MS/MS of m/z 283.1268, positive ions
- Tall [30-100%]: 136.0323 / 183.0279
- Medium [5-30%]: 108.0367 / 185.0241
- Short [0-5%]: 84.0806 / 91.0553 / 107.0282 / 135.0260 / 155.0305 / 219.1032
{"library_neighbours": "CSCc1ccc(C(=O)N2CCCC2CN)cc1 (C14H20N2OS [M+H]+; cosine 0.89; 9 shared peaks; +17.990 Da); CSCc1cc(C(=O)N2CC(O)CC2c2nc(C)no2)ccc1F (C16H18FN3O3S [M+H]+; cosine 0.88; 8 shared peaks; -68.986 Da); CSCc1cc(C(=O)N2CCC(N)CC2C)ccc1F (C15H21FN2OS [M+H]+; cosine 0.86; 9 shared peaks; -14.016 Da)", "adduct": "[M+H]+", "formula": "C14H19FN2OS", "fragments": "183.0279 C9H8FOS+; 136.0323 C8H5FO+; 108.0367 C7H5F+", "groups": "amide; primary amine; thioether; benzene ring; piperidine; aryl fluoride", "smiles": "CSCc1cc(C(=O)N2CCCC(N)C2)ccc1F", "instrument": "Bruker timsTOF Pro 2", "collision_energy": "40 eV", "ccs": "170.7"}
